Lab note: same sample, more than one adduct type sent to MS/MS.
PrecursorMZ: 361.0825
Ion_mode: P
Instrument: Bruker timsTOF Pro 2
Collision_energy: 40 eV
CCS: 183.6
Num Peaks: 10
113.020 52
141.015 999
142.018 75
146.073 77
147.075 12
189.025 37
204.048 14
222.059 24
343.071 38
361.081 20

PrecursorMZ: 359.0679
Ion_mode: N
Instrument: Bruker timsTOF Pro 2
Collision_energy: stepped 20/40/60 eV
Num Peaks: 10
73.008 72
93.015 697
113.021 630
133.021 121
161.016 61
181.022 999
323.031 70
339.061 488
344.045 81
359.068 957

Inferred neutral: 360.0752 from 361.0825 as [M+H]+, 360.0752 from 359.0679 as [M-H]-
{"formula": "C18H14F2N2O2S", "fragments": "from the [M-H]- precursor, 344.045 C17H10F2N2O2S-; 339.061 C18H12FN2O2S-; 113.021 C6H3F2-; 93.015 C6H2F-; 73.008 C6H-", "name": "2,4-difluoro-N-[4-(4-methoxyphenyl)-5-methyl-1,3-thiazol-2-yl]benzamide", "smiles": "c1(C(=O)Nc2nc(-c3ccc(OC)cc3)c(C)s2)ccc(F)cc1F"}
